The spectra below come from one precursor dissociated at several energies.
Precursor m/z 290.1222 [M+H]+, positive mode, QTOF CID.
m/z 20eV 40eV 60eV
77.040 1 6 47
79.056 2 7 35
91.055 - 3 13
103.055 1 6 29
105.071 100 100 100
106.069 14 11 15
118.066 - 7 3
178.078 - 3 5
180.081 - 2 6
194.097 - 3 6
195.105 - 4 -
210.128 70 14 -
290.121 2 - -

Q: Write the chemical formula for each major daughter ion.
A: 210.128 C15H16N+, 105.071 C8H9+, 103.055 C8H7+, 91.055 C7H7+, 79.056 C6H7+, 77.040 C6H5+
Q: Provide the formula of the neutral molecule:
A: C16H19NO2S
Q: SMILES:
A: Cc1cccc(CNc2ccccc2CS(C)(=O)=O)c1
